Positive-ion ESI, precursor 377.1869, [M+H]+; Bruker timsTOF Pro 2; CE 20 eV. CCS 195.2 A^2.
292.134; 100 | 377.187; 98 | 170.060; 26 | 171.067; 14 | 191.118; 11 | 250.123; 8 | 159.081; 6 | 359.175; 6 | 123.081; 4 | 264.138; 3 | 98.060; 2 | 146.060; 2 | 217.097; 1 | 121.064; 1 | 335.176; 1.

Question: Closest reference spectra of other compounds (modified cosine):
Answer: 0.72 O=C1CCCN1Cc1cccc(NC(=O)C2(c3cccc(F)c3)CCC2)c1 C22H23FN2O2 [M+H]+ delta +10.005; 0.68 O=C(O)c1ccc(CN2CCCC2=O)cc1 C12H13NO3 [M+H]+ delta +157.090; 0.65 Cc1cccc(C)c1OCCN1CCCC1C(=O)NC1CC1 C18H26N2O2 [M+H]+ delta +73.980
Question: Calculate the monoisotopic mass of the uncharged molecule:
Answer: 376.1787
Question: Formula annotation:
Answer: C23H24N2O3
Question: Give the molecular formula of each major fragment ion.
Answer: 292.134 C19H18NO2+; 171.067 C11H9NO+; 170.060 C11H8NO+
Question: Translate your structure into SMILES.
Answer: Cc1ccc2c(CC(=O)Nc3cccc(CN4CCCC4=O)c3)coc2c1C
